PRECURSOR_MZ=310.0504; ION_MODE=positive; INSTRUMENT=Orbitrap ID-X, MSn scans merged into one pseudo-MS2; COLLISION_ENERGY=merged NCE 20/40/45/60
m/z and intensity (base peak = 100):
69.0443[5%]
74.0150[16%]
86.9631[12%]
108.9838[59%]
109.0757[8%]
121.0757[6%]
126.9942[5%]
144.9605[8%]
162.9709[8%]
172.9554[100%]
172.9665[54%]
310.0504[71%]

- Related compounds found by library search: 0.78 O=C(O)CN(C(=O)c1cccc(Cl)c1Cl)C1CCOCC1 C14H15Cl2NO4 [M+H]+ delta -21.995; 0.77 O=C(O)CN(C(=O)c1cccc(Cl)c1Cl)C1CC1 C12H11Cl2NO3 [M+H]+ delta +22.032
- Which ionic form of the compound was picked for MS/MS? [M+H]+
- Which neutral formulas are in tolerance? C14H13Cl2N3O (-1.4 ppm), C20H7NO3 (+1.7 ppm), C7H12ClF4N5S (-2.2 ppm), C9H13Cl2F4N3 (+2.8 ppm); 35 CHNOPSFCl formulas within 5 ppm
- Which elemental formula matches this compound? C14H13Cl2N3O
- Write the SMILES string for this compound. O=C(c1ccc(Cl)cc1Cl)N1CC(Cn2ccnc2)C1
